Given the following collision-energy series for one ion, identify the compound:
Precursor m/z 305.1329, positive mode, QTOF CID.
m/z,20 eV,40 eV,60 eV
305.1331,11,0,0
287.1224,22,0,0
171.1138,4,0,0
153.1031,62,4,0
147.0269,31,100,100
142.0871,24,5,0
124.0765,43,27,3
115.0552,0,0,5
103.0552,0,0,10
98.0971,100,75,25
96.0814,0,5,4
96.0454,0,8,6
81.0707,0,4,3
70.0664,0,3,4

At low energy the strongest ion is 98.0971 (C6H12N+), but at high energy 147.0269 (C9H7S+) outgrows it.
- Adduct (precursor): [M+H]+
- Molecular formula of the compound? C16H20N2O2S
- Compound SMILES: CC1(O)CCCN(C(=O)NCc2cc3ccccc3s2)C1
